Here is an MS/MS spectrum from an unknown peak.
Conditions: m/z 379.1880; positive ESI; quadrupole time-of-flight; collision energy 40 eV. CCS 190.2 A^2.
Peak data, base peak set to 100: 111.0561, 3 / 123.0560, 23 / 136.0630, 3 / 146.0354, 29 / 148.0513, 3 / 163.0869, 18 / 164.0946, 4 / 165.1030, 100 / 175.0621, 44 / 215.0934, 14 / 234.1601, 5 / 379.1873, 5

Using [M+H]+, the arithmetic 379.1880 - 1.0073 gives 378.1807 Da for M.
Accurate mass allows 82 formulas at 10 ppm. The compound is C20H22N6O2 (+0.8 ppm, 13 rings plus double bonds).
Fragment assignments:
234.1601 C13H20N3O+, loss of C7H3N3O
215.0934 C11H11N4O+, loss of C9H12N2O
175.0621 C8H7N4O+, loss of C12H16N2O
165.1030 C9H13N2O+, loss of C11H10N4O
163.0869 C9H11N2O+, loss of C11H12N4O
146.0354 C7H4N3O+, loss of C13H19N3O
123.0560 C6H7N2O+, loss of C14H16N4O
We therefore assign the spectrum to O=C(c1ccc2nncn2c1)N1CCC(Oc2cccnc2N2CCCC2)C1, a compound of formula C20H22N6O2.
